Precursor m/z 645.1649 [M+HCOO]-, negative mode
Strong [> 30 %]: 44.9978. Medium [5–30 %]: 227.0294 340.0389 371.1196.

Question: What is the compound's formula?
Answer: C26H25F9N2O4
Question: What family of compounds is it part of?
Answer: Organoheterocyclic compounds > Quinolines and derivatives > Hydroquinolines
Question: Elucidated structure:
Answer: CCOC(=O)N1c2ccc(C(F)(F)F)cc2C(N(Cc2cc(C(F)(F)F)cc(C(F)(F)F)c2)C(=O)OC)CC1CC
Question: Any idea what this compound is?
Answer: Torcetrapib
Question: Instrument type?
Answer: Orbitrap ID-X
Question: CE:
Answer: NCE 20%
